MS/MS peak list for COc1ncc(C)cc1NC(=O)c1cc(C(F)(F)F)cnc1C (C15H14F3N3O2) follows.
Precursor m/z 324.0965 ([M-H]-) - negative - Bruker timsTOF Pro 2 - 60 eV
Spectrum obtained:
+++ (above 30% of base peak): 160.0380, 90.0344 [C6H4N-], 140.0308 [C7H4F2N-], 113.0204, 149.0350 | ++ (5-30%): 93.0151, 120.0250 [C7H3FN-], 100.0177 [C7H2N-], 73.0081 [C6H-], 100.0223, 185.0334, 245.0532, 227.0465 | + (below 5%): 252.0598, 179.0239, 135.0536 [C7H7N2O-], 294.0539, 226.0500, 120.0341, 105.0461
CCS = 173.2
